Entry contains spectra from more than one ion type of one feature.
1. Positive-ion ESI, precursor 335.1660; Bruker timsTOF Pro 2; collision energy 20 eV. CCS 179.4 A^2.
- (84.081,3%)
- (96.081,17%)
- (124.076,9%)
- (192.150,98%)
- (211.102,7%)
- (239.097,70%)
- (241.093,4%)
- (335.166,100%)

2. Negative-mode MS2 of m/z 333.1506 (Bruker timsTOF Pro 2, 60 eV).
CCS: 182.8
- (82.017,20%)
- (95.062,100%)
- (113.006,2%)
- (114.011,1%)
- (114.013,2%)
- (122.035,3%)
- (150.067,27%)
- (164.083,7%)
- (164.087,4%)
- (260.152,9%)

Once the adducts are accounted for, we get 334.1587 from 335.1660 as [M+H]+; 334.1579 from 333.1506 as [M-H]-.
Formula: C15H22N6OS
Fragments: from the [M+H]+ precursor, 239.097 C10H15N4OS+; 211.102 C9H15N4S+; 192.150 C11H18N3+; 124.076 C7H10NO+; 96.081 C6H10N+
Smiles: Cc1cc(C)n(CC2CCCN2CC(=O)Nc2nnc(C)s2)n1
